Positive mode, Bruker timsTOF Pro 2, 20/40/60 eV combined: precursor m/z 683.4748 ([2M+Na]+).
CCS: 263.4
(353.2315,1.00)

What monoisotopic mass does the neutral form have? 330.2420. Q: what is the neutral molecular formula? C19H30N4O. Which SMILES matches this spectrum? Cc1cc(C)n(CCCNC(=O)N2CC3CC4CC(C3)CC2C4)n1. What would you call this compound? N-[3-(3,5-dimethyl-1H-pyrazol-1-yl)propyl]-4-azatricyclo[4.3.1.1,3,8]undecane-4-carboxamide.
